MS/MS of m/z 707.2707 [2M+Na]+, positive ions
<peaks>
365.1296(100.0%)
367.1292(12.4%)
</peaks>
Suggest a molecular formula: C19H22N2O2S. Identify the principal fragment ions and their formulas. 365.1296 C19H22N2NaO2S+. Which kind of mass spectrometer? Bruker timsTOF Pro 2. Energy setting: 40 eV. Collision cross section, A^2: 265.8.
